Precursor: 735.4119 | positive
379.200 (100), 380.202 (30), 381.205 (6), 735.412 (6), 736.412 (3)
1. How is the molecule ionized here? [2M+Na]+
2. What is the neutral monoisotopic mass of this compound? 356.2100
3. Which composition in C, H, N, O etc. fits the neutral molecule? C21H28N2O3
4. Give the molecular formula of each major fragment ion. 379.200 C21H28N2NaO3+
5. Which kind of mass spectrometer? Bruker timsTOF Pro 2
6. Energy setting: stepped 20/40/60 eV
7. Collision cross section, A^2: 262.1
